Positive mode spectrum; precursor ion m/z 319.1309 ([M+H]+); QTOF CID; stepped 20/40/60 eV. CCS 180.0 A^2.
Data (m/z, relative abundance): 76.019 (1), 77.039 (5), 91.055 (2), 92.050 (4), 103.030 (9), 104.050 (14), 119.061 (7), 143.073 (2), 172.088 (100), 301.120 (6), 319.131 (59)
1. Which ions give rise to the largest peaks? 172.088 C10H10N3+; 119.061 C7H7N2+; 103.030 C6H3N2+
2. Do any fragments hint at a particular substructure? 77.039 = phenyl
3. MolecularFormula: C17H14N6O
4. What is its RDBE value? 14
5. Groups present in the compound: amide; nitrile; benzene ring; pyridine
6. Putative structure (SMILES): N#Cc1ccc(C(=O)NCCc2nc(-c3ccccc3)n[nH]2)nc1
